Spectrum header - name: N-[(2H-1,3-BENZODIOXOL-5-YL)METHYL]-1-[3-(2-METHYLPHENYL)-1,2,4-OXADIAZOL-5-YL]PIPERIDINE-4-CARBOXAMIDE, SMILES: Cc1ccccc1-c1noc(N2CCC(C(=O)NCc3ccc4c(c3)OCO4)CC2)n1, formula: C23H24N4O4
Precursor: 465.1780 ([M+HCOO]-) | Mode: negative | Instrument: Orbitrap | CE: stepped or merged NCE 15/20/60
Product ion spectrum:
44.9976 100
419.1725 69
174.0664 62
131.0607 10
41.9980 5
465.1780 2
